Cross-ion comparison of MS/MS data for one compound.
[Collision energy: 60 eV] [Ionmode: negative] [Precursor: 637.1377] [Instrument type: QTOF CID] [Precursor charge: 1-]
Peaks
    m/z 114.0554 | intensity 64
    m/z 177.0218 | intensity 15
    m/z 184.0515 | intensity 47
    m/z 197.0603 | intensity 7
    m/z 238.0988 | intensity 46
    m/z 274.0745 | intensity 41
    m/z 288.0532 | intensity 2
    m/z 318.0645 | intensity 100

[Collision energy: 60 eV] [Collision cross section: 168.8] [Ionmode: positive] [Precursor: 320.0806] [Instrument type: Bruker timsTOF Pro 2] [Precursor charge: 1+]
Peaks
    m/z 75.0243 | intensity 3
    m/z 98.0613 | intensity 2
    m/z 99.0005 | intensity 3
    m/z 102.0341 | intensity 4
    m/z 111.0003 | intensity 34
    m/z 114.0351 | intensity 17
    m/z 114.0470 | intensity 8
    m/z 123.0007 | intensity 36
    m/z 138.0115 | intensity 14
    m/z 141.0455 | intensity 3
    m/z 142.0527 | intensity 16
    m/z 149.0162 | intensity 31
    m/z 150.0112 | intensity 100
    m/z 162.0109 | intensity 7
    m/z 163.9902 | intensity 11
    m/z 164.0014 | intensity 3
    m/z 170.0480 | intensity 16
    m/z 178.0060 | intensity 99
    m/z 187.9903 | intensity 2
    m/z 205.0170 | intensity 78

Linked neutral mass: 319.0725 from 637.1377 as [2M-H]-, 319.0733 from 320.0806 as [M+H]+
Formula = C15H14ClN3O3
Fragments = from the [2M-H]- precursor, 318.0645 C15H13ClN3O3-, 274.0745 C14H13ClN3O-, 238.0988 C14H12N3O-, 184.0515 C10H6N3O-, 114.0554 C5H8NO2-
Smiles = C1CC(C(=O)O)CN1C(=O)c1c[nH]nc1-c1ccccc1Cl
